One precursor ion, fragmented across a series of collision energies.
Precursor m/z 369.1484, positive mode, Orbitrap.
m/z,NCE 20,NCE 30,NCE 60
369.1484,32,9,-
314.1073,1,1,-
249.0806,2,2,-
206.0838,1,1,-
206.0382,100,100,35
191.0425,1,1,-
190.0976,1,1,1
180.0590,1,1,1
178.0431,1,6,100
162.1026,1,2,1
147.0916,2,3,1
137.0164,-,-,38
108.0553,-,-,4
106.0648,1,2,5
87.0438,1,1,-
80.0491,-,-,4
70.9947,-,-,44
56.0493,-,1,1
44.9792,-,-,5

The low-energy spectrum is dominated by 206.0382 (C9H8N3OS+), the high-energy spectrum by 178.0431 (C8H8N3S+).
Fragmented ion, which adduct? [M+H]+. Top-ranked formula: C18H20N6OS. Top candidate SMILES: Cc1nc(-c2cnn(C)c2)sc1C(=O)N1CCNCC1c1cccnc1.
